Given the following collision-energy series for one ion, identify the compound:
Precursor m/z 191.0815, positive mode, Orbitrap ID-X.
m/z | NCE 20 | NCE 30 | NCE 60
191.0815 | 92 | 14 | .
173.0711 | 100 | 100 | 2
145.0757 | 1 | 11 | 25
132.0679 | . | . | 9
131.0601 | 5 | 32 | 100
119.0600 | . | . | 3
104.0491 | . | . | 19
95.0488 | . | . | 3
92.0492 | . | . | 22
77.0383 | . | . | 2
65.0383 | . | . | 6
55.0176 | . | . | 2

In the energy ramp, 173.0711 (C10H9N2O+) starts as the base peak and 131.0601 (C8H7N2+) ends as it.
ADDUCT: [M+H]+
FORMULA: C10H10N2O2
CLASS: Benzimidazoles
SMILES: O=C(O)CCc1nc2ccccc2[nH]1
NAME: Procodazole
